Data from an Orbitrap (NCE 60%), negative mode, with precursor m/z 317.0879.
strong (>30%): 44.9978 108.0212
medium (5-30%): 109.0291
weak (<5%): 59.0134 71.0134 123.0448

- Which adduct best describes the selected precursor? [M+HCOO]-
- Which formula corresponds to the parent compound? C12H16O7
- Determine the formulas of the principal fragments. 109.0291 C6H5O2-, 108.0212 C6H4O2-, 44.9978 CHO2-
- What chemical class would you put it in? Organic oxygen compounds > Organooxygen compounds > Carbohydrates and carbohydrate conjugates
- Structure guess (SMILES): OCC1OC(Oc2ccc(O)cc2)C(O)C(O)C1O
